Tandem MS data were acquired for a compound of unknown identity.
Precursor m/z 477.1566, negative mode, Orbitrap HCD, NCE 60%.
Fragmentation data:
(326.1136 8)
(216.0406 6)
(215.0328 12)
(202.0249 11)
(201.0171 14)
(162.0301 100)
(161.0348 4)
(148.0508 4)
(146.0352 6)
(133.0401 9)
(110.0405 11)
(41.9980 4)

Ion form [M-H]-; neutral M computed as 477.1566 + 1.0073 = 478.1639.
Formula: C25H23FN4O5, -2.9 ppm, RDBE 16 (one of 163 candidates at 5 ppm).
Which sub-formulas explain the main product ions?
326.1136 C17H16N3O4-, loss of C8H6FNO
216.0406 C10H6N3O3-, loss of C15H16FNO2
215.0328 C10H5N3O3-, loss of C15H17FNO2
202.0249 C9H4N3O3-, loss of C16H18FNO2
201.0171 C9H3N3O3-, loss of C16H19FNO2
162.0301 C7H4N3O2-, loss of C18H18FNO3
148.0508 C7H6N3O-, loss of C18H16FNO4
146.0352 C7H4N3O-, loss of C18H18FNO4
110.0405 C6H5FN-, loss of C19H17N3O5
These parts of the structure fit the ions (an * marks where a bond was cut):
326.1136 *n1c(=O)n(CCc2ccc(OC)c(OC)c2)c(=O)c2ncccc21
216.0406 *Cn1c(=O)c2ncccc2n(CC(*)=O)c1=O
215.0328 *Cn1c(=O)c2ncccc2n(CC(*)=O)c1=O
202.0249 *C(=O)Cn1c(=O)n(*)c(=O)c2ncccc21
Record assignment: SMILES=COc1ccc(CCn2c(=O)c3ncccc3n(CC(=O)Nc3ccc(F)cc3)c2=O)cc1OC; formula=C25H23FN4O5
